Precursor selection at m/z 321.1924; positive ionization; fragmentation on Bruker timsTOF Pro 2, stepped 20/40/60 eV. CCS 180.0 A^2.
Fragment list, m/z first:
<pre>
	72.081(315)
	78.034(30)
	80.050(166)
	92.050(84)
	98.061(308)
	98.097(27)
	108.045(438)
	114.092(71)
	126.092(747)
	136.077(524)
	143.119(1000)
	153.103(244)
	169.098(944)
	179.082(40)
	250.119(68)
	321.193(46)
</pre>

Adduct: [M+H]+
Neutral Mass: 320.1848
Precursor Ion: C16H25N4O3+
Formula: C16H24N4O3
Smiles: C1CCCN1C(=O)CCNC(=O)NCc1cccnc1OCC
